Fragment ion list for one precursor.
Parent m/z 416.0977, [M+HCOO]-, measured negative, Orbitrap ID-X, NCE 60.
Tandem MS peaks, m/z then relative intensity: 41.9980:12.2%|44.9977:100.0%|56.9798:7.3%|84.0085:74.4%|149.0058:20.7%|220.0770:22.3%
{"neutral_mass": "371.0991", "precursor_ion": "C21H19FNO5S-", "fragments": "84.0085 C3H2NO2-; 41.9980 CNO-", "diagnostic_ions": "41.9980 = cyanate", "formula": "C20H18FNO3S", "smiles": "O=C(NCC(O)c1ccc(-c2ccco2)s1)C1(c2ccc(F)cc2)CC1"}
